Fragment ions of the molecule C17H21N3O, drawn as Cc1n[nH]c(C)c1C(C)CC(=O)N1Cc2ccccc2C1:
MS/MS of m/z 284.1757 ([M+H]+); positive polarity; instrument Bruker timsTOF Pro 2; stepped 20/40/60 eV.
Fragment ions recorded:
big peaks (above 30% of base peak)	123.0924
mid-size peaks (5-30%)	120.0812	165.1028	284.1766
small peaks (below 5%)	82.0658	91.0550	146.0605
